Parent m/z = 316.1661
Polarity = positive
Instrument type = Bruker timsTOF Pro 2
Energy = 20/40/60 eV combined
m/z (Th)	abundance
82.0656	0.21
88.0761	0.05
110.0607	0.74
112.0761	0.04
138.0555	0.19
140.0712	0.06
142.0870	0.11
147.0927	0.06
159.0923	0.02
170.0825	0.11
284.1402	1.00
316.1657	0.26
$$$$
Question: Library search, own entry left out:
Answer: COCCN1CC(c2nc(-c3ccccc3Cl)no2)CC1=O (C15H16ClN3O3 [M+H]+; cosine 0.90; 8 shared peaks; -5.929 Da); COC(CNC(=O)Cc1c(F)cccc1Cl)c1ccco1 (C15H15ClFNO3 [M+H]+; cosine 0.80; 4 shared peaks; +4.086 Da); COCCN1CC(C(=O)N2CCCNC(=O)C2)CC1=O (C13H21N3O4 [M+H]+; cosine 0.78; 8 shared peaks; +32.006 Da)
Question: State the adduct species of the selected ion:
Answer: [M+H]+
Question: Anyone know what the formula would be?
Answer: C17H21N3O3
Question: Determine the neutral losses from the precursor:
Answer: CH4O (methanol) to 284.1402
Question: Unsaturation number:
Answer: 9
Question: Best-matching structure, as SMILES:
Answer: CCc1ccc(-c2noc(C3CC(=O)N(CCOC)C3)n2)cc1
